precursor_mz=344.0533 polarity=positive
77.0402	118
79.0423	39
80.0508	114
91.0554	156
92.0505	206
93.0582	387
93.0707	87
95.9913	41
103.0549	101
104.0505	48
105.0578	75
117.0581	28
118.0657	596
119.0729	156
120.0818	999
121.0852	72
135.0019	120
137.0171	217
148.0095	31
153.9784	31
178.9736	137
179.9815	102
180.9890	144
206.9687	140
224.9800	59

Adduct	[M+H]+
Formula	C16H13N3O2S2
Precursor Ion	C16H14N3O2S2+
Fragments	120.0818 C8H10N+, 118.0657 C8H8N+, 93.0582 C6H7N+
Smiles	O=C(OCCCc1ccncc1)c1cc2c(nc3sccn32)s1
Instrument	Bruker timsTOF Pro 2
Collision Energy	60 eV
Ccs	178.0
